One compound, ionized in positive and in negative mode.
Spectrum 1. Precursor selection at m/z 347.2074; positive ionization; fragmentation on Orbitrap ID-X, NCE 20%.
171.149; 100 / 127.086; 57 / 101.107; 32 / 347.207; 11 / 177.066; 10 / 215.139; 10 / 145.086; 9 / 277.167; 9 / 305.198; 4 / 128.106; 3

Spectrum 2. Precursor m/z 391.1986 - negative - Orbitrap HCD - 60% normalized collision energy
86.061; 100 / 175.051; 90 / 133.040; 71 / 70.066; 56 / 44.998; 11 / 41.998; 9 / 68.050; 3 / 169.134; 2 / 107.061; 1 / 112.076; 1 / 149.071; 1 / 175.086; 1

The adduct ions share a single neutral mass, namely 346.2001 from 347.2074 as [M+H]+; 346.2004 from 391.1986 as [M+HCOO]-.
1. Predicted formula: C18H26N4O3
2. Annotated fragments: from the [M+HCOO]- precursor, 175.051 C9H7N2O2-; 133.040 C7H5N2O-; 86.061 C4H8NO-; 70.066 C4H8N-; 41.998 CNO-
3. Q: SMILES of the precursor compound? C1CCN(C(=O)C(C)C)CCN1C(=O)Nc1cccc(NC(C)=O)c1
